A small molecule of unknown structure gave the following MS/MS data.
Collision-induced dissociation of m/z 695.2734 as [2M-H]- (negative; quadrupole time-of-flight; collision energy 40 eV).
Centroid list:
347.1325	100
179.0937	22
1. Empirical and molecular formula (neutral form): C17H18F2N4O2
2. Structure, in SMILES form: C(=O)(CCc1cccc(F)c1F)N1CCC(c2cc(O)nc(N)n2)C1
